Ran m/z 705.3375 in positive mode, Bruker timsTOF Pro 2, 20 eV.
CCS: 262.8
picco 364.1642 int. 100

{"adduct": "[2M+Na]+", "formula": "C19H23N3O3"}
